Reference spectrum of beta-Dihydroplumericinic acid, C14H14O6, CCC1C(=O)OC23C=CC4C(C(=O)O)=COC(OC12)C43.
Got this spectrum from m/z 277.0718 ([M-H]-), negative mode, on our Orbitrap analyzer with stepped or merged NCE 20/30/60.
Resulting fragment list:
<mz>44.998 128.063 133.102 143.087 145.066 146.037 156.058 159.081 160.053 161.097 171.081 187.076 189.092 215.071 233.081 277.070</mz>
<intensity>45 92 28 126 22 88 24 55 51 218 163 86 1000 40 211 271</intensity>
<ann>"CHO2-" "C10H8-" "C10H13-" "C11H11-" "C10H9O-" "C9H6O2-" "C11H8O-" "C11H11O-" "C10H8O2-" "C11H13O-" "C12H11O-" "C12H11O2-" "C12H13O2-" "C13H11O3-" "C13H13O4-" "C14H13O6-"</ann>
